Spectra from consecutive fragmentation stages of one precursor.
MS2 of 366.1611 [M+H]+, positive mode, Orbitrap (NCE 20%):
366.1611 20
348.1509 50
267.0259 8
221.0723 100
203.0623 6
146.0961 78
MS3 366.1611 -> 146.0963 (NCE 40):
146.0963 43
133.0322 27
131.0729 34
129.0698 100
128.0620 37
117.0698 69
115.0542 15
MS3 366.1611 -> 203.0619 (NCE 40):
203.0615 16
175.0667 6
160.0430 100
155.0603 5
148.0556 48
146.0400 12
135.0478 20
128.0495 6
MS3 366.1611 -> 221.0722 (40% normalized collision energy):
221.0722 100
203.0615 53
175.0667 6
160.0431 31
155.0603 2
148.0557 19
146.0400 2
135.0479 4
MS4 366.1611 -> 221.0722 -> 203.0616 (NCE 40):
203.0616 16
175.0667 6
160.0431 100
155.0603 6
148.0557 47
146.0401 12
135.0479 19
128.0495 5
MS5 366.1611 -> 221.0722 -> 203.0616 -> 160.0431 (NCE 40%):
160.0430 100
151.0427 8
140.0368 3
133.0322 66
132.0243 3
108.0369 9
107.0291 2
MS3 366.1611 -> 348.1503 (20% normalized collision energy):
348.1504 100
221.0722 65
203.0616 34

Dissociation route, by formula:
C21H21FN3O2+ -(C11H9FN2O2)-> C10H12N+
C21H21FN3O2+ -(C10H13NO)-> C11H8FN2O+
C21H21FN3O2+ -(H2O)-> C21H19FN3O+
- Molecular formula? C21H20FN3O2
- Inferred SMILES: Cc1cc(F)ccc1-n1ccc(C(=O)N2CCc3ccccc3C2CO)n1
